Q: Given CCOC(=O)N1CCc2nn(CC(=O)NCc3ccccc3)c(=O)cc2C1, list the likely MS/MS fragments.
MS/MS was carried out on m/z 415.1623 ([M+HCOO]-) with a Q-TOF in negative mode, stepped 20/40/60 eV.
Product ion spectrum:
dominant (30-100%)	148.0532 [C7H6N3O-]	369.1573 [C19H21N4O4-]
intermediate (5-30%)	296.1266	370.1544
minor (0-5%)	135.0558 [C7H7N2O-]	297.1321
